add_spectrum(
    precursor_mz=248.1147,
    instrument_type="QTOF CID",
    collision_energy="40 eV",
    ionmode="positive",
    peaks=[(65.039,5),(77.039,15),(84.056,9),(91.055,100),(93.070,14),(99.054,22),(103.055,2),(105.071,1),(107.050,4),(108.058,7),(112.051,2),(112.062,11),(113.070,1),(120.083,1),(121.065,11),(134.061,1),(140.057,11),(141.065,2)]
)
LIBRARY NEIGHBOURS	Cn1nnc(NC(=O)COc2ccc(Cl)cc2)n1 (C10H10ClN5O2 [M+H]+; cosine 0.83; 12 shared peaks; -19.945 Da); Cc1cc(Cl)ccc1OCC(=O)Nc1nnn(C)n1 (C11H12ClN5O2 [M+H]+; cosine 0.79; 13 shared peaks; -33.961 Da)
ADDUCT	[M+H]+
CANDIDATE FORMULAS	C6H16F3N5S (-1.7 ppm), C11H13N5O2 (+2.0 ppm), C11H21NOS2 (+3.9 ppm), C8H17ClF3N3 (+4.5 ppm), C10H18ClN3O2 (-5.4 ppm); 10 CHNOPSFCl formulas within 10 ppm
FORMULA	C11H13N5O2
FRAGMENTS	93.070 C7H9+, 91.055 C7H7+, 77.039 C6H5+
DIAGNOSTIC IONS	77.039 = phenyl
NAME	N-(2-methyl-2H-1,2,3,4-tetrazol-5-yl)-2-(4-methylphenoxy)acetamide
SMILES	Cc1ccc(OCC(=O)Nc2nnn(C)n2)cc1
